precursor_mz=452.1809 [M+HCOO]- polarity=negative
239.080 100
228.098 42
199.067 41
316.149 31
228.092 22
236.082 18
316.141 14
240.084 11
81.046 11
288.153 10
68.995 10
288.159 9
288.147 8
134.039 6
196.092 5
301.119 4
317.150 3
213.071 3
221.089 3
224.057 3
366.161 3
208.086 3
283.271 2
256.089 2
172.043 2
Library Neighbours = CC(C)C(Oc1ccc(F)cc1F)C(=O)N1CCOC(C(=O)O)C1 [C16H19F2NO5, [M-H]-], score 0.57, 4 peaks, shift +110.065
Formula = C21H24F3N3O2
Fragments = 239.080 C12H10F3N2-, 228.092 C13H11FN3-, 199.067 C12H8FN2-, 81.046 C4H5N2-, 68.995 CF3-
Smiles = C1CC2(CCO1)CC2C(=O)NCc1ccc(-n2nc(C)cc2C)cc1C(F)(F)F
Instrument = Bruker timsTOF Pro 2
Collision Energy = 60 eV
Ccs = 210.5
